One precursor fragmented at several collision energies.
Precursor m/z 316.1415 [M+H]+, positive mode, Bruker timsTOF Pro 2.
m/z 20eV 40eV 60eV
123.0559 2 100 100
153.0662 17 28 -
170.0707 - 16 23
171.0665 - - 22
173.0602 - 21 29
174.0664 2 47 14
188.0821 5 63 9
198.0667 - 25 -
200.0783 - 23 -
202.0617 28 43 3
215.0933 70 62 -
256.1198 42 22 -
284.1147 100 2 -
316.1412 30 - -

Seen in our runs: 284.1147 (C14H14N5O2+) tops the low-energy scan, 123.0559 (C6H7N2O+) tops the high-energy scan.
fragments	284.1147 C14H14N5O2+, 256.1198 C13H14N5O+, 174.0664 C9H8N3O+, 153.0662 C7H9N2O2+, 123.0559 C6H7N2O+
formula	C15H17N5O3
name	N-[3-(furan-2-yl)-1-methyl-1H-pyrazol-4-yl]-3-(methoxymethyl)-1-methyl-1H-pyrazole-4-carboxamide
smiles	COCc1nn(C)cc1C(=O)Nc1cn(C)nc1-c1ccco1
